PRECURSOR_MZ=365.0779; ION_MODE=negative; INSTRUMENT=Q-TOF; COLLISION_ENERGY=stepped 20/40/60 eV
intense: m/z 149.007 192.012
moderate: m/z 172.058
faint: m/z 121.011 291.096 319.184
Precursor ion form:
[M-H]-
Neutral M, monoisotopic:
366.0850
What's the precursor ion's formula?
C17H15F2N2O3S-
Assigned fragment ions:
192.012 C9H6NO2S-, 172.058 C8H8F2NO-, 149.007 C8H5OS-
What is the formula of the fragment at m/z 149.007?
C8H5OS-
Loss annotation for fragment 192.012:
C8H9F2NO
From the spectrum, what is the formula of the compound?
C17H16F2N2O3S
How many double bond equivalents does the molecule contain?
10
Structural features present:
amide; thioether; benzene ring
SMILES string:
Cc1ccc(NC(=O)c2ccccc2SCC(N)=O)cc1OC(F)F
Substance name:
2-[(carbamoylmethyl)sulfanyl]-N-[3-(difluoromethoxy)-4-methylphenyl]benzamide
